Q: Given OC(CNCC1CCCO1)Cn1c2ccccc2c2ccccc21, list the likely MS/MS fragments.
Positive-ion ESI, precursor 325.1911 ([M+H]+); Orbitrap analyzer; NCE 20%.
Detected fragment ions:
mz 85.064 | rel 6; mz 158.117 | rel 2; mz 169.133 | rel 3; mz 180.081 | rel 12; mz 206.096 | rel 4; mz 224.107 | rel 2; mz 325.191 | rel 100
